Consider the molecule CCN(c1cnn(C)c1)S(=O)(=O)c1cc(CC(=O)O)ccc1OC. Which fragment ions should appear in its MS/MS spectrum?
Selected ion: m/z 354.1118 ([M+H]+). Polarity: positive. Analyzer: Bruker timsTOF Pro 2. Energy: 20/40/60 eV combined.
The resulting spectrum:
83.061 <14> C4H7N2+
97.076 <5>
110.072 <100> C5H8N3+
124.087 <52> C6H10N3+
125.095 <68>
185.027 <8> C8H9O3S+
308.106 <16> C14H18N3O3S+
354.112 <43> C15H20N3O5S+
